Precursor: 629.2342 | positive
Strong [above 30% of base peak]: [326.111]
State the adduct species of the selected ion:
[2M+Na]+
Molecular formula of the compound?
C15H17N3O4
Instrument:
Bruker timsTOF Pro 2
Collision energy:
stepped 20/40/60 eV
Collision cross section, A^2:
273.1
